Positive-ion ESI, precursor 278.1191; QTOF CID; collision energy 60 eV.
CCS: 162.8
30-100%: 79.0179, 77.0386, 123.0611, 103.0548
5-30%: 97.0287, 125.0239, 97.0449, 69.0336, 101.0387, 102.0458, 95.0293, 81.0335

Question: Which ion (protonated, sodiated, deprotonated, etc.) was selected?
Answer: [M+H]+
Question: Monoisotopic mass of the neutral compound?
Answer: 277.1114
Question: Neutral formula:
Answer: C15H16FNO3
Question: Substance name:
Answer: 5-({[(2-fluoro-5-methylphenyl)methyl](methyl)amino}methyl)furan-2-carboxylic acid
Question: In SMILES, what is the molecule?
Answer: Cc1ccc(F)c(CN(C)Cc2ccc(C(=O)O)o2)c1
